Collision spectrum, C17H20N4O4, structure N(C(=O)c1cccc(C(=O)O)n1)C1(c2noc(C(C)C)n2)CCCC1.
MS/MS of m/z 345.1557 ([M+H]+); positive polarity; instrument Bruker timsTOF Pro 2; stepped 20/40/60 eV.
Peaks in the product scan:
109.077 43
121.040 34
122.025 64
149.035 31
167.046 100
179.119 71
215.082 29
233.093 94
